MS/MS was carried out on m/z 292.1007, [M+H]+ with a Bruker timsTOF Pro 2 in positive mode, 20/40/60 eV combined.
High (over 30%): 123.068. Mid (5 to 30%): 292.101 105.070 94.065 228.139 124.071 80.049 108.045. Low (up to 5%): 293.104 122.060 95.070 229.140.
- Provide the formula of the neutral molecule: C15H17NO3S
- Proper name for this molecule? 1-methyl-4-{[(3-methylphenyl)methanesulfonyl]methyl}-1,2-dihydropyridin-2-one
- Can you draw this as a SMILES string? O=c1cc(CS(=O)(=O)Cc2cccc(C)c2)ccn1C
